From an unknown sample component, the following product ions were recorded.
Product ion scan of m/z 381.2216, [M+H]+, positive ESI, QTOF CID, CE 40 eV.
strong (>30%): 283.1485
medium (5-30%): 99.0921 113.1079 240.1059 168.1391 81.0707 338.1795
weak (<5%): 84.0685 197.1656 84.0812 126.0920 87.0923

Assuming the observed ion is [M+H]+, M is 381.2216 - 1.0073 = 380.2143 Da.
Elemental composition C20H32N2O3S (+2.5 ppm, RDBE 6), picked from 49 formulas within 10 ppm.
Major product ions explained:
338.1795 C18H28NO3S+, loss of C2H5N
283.1485 C14H23N2O2S+, loss of C6H10O
240.1059 C12H18NO2S+, loss of C8H15NO
168.1391 C10H18NO+, loss of C10H15NO2S
113.1079 C6H13N2+, loss of C14H20O3S
99.0921 C5H11N2+, loss of C15H22O3S
84.0685 C4H8N2+, loss of C16H25O3S
81.0707 C6H9+, loss of C14H24N2O3S
All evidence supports C20H32N2O3S with the connectivity Cc1ccc(C)c(S(=O)(=O)CCN2CCN(C(=O)CCC(C)C)CC2)c1.
